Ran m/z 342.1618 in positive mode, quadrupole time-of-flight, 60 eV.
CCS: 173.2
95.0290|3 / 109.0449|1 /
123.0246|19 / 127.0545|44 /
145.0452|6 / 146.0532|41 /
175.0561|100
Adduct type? [M+H]+
Which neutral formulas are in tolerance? C19H20FN3O2 (+1.7 ppm), C11H25ClFN7S (-5.7 ppm), C12H25F2N5S2 (+7.6 ppm); 44 CHNOPSFCl formulas within 10 ppm
Neutral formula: C19H20FN3O2
Annotated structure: O=C(CCc1ccc(-c2ccccc2F)o1)NCCCn1ccnc1
State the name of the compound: 3-[5-(2-fluorophenyl)furan-2-yl]-N-[3-(1H-imidazol-1-yl)propyl]propanamide
